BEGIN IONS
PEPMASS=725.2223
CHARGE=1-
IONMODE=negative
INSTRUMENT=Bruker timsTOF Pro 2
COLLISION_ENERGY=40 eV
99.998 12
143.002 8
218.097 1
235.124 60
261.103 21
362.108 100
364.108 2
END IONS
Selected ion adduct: [2M-H]-
Determine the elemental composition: C19H17N5OS
Which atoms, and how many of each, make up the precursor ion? C38H33N10O2S2-
Identify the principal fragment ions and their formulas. 362.108 C19H16N5OS-; 261.103 C17H13N2O-; 235.124 C16H15N2-; 143.002 C3H3N4OS-; 99.998 C2H2N3S-
Structure, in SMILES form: O=C(NCC(c1ccccc1)c1c[nH]c2ccccc12)Nc1nncs1
